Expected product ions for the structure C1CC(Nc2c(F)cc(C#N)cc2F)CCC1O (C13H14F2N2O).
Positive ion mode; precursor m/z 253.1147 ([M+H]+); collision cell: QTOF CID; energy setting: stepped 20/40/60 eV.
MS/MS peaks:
strong (>30%): 81.071 [C6H9+] 108.025 [C6H3FN+] 155.042 [C7H5F2N2+] 253.116 [C13H15F2N2O+]
medium (5-30%): 77.040 79.055 101.018 128.031 [C6H4F2N+] 135.035 [C7H4FN2+]
weak (<5%): 176.037
Ion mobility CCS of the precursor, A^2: 161.8
